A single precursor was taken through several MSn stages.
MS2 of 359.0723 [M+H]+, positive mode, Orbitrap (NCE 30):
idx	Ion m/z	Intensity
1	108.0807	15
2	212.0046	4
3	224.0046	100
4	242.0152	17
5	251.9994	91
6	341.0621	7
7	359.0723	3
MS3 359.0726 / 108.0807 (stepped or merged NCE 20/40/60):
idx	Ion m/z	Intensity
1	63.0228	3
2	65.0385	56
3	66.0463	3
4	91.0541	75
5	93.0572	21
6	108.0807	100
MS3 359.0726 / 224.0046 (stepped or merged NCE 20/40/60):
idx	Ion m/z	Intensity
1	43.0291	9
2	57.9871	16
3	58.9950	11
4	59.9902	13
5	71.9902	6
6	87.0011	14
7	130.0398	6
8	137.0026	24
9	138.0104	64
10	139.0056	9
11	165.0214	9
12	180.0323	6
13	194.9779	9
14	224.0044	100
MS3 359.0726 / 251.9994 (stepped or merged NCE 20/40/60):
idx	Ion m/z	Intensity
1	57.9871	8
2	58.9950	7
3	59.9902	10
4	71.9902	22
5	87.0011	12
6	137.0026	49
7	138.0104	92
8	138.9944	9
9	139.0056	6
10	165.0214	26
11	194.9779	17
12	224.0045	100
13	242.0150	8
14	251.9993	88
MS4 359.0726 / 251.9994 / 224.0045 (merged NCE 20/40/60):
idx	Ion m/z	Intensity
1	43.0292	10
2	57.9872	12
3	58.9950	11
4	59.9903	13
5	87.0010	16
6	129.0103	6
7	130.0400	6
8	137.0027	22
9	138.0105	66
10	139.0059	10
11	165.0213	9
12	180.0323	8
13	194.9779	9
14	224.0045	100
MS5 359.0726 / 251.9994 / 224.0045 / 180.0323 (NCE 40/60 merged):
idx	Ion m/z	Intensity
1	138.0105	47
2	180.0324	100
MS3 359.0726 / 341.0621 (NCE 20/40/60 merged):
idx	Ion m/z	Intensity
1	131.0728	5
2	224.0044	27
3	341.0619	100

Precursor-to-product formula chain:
C17H16ClN4OS+, minus C10H6ClN3OS gives C7H10N+
C17H16ClN4OS+, minus C8H9NO gives C9H7ClN3S+
C17H16ClN4OS+, minus C7H9N gives C10H7ClN3OS+, minus CO gives C9H7ClN3S+, minus CS gives C8H7ClN3+
C17H16ClN4OS+, minus H2O gives C17H14ClN4S+
{"formula": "C17H15ClN4OS", "smiles": "Cc1ccccc1NC(=O)CSc1n[nH]c(-c2ccc(Cl)cc2)n1"}
